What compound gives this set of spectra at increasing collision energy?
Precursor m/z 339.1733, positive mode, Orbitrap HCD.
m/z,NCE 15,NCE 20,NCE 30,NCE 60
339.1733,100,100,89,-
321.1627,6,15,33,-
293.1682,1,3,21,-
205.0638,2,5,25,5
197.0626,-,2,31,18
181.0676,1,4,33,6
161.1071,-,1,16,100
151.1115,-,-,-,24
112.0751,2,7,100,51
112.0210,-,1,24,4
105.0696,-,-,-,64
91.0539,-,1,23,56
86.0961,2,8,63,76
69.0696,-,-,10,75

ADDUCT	[M+H]+
FRAGMENTS	321.1627 C17H25N2O2S+; 293.1682 C16H25N2OS+; 205.0638 C7H13N2O3S+; 197.0626 C10H13O2S+; 181.0676 C10H13OS+; 112.0751 C6H10NO+; 112.0210 C5H6NS+; 86.0961 C5H12N+
FORMULA	C17H26N2O3S
SMILES	CC(C)(C)c1ccc(S(=O)(=O)NCC(=O)N2CCCCC2)cc1
